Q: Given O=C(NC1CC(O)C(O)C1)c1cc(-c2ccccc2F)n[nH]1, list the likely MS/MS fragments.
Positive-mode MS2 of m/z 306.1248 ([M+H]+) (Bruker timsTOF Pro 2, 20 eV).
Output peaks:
83.0491	2	C5H7O+
100.0759	3	C5H10NO+
188.0627	2	C10H7FN3+
189.0463	100	C10H6FN2O+
206.0727	36	C10H9FN3O+
207.0557	5	C13H7N2O+
288.1152	14	C15H15FN3O2+
306.1252	64	C15H17FN3O3+
